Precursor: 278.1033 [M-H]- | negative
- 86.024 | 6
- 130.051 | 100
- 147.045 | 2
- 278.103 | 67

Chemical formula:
C14H17NO5
Structure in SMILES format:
O=C(O)CC(NC(=O)C1COCCO1)c1ccccc1
MS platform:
Bruker timsTOF Pro 2
CE:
stepped 20/40/60 eV
CCS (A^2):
181.1
